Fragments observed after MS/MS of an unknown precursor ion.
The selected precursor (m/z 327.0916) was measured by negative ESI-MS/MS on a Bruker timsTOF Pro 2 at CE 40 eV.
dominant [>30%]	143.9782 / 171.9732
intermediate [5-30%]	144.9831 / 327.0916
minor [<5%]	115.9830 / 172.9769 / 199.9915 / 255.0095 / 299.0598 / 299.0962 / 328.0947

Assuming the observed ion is [M-H]-, M is 327.0916 + 1.0073 = 328.0989 Da.
Considering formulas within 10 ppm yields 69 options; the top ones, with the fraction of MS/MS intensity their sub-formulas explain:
C14H18FN2O4P +0.2 ppm, 97%
C15H18ClFN2O3 -0.4 ppm, 98%
C11H16F4N4OS +2.4 ppm, 97%
C11H19F2N2O5P -3.3 ppm, 96%
C13H17FN4O3S -5.1 ppm, 96%
C15H18ClFN2O3 accounts for the largest share of fragment intensity and is selected (-0.4 ppm, RDBE 7).
Explained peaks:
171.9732 C7H2ClFO2-, loss of C8H15N2O
143.9782 C6H2ClFO-, loss of C9H15N2O2
Fragments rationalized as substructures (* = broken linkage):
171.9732 *C(=O)c1cc(F)c(O)c(Cl)c1
143.9782 *c1cc(F)c(O)c(Cl)c1
Best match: CCC1C(=O)N(CC)CCN1C(=O)c1cc(F)c(O)c(Cl)c1 [C15H18ClFN2O3]
